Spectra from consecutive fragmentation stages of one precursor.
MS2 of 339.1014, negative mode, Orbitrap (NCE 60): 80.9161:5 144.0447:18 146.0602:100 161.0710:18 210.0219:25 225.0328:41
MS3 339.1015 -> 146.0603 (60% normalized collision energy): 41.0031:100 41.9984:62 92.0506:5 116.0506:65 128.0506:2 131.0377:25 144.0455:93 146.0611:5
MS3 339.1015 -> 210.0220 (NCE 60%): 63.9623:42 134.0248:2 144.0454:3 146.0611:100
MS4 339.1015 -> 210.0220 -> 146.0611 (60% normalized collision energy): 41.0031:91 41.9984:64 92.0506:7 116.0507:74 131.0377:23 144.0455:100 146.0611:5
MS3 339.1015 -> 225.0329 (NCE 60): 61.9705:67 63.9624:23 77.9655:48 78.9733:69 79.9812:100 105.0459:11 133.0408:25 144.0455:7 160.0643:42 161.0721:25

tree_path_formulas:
C15H19N2O5S- -(C6H11NO4S)-> C9H8NO-
C15H19N2O5S- -(C6H11NO2)-> C9H8NO3S- -(O2S)-> C9H8NO-
C15H19N2O5S- -(C6H10O2)-> C9H9N2O3S-
adduct	[M-H]-
formula	C15H20N2O5S
smiles	CCCCC(NS(=O)(=O)c1ccc2c(c1)CCC(=O)N2)C(=O)O
name	N-[(2-oxo-1,2,3,4-tetrahydroquinolin-6-yl)sulfonyl]norleucine
